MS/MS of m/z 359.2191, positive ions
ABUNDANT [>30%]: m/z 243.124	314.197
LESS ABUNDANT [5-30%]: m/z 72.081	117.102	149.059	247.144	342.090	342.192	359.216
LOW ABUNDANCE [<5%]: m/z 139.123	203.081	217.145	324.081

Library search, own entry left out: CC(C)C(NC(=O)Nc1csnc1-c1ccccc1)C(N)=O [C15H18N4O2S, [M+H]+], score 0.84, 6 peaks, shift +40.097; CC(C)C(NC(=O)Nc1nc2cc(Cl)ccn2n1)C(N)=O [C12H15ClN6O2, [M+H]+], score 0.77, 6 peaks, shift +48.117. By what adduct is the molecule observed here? [M+H]+. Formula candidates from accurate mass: C18H26N6O2 (+0.3 ppm), C13H29F3N6S (-2.3 ppm), C12H32Cl2N8 (-2.4 ppm); 19 CHNOPSFCl formulas within 5 ppm. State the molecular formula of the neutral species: C18H26N6O2. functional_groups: amide, urea, pyridine, pyrazole. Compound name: (2S)-2-({[1-(4-methylpyridin-2-yl)-5-propyl-1H-pyrazol-4-yl]carbamoyl}amino)pentanamide. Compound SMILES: CCCc1c(NC(=O)NC(CCC)C(N)=O)cnn1-c1cc(C)ccn1. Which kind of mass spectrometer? Orbitrap ID-X. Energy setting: NCE 15%.
